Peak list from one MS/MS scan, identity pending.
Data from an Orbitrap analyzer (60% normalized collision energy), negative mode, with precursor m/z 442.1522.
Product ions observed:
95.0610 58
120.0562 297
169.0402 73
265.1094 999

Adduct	[M-H]-
Formula	C24H21N5O4
Smiles	Cc1cc(C)n(-c2nc(-c3ccccc3)cc(=O)n2CC(=O)Nc2ccc3c(c2)OCO3)n1
